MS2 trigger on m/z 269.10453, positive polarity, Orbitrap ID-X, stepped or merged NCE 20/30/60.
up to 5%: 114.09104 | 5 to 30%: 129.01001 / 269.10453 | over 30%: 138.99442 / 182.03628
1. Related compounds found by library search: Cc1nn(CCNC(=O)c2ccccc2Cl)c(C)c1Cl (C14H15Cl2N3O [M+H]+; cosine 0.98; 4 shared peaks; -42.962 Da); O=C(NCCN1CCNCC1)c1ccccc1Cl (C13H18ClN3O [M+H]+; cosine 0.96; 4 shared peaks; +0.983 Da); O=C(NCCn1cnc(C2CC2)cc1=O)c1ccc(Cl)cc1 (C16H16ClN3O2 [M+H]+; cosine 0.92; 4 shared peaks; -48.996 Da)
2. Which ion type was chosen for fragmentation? [M+H]+
3. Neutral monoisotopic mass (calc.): 268.0979
4. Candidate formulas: C11H13FN4O3 (+0.3 ppm), C9H15F3N4S (+1.1 ppm), C13H17ClN2O2 (-2.2 ppm), C10H20O6S (-3.0 ppm), C6H14ClFN8O (+3.5 ppm); 11 CHNOPSFCl formulas within 5 ppm
5. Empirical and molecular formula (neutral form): C13H17ClN2O2
6. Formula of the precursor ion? C13H18ClN2O2+
7. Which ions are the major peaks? 182.03628 C9H9ClNO+, 138.99442 C7H4ClO+
8. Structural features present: amide, tertiary amine, benzene ring, morpholine, aryl chloride
9. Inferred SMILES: O=C(NCCN1CCOCC1)c1ccc(Cl)cc1
10. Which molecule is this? moclobemide
